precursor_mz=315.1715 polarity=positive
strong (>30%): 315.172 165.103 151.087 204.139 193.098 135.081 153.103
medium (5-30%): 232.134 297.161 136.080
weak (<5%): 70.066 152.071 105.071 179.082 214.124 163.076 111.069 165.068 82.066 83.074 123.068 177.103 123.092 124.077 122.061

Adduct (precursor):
[M+H]+
Formula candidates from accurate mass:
C13H25F3N2OS (+0.8 ppm), C18H22N2O3 (+3.8 ppm), C12H23N6O2P (+7.0 ppm); 36 CHNOPSFCl formulas within 10 ppm
What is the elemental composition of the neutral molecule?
C18H22N2O3
Are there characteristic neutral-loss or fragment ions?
70.066 = pyrrolinium (proline/pyrrolidine immonium)
Proposed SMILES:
Cc1ccc(OCC(=O)N2CCCC2c2cc(C)on2)c(C)c1
Which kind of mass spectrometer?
Bruker timsTOF Pro 2
Which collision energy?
20 eV
Collision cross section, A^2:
177.2
